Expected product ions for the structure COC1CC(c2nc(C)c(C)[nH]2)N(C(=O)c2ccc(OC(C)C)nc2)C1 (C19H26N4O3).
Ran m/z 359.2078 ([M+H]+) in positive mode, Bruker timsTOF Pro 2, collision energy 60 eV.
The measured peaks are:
94.029|164 C5H4NO+, 97.077|30 C5H9N2+
122.024|719 C6H4NO2+, 123.092|42 C7H11N2+
131.061|65 C8H7N2+, 132.069|139 C8H8N2+
135.093|37 C8H11N2+, 145.076|24 C9H9N2+
146.084|44 C9H10N2+, 147.092|1000 C9H11N2+
151.087|25 C8H11N2O+
CCS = 196.1
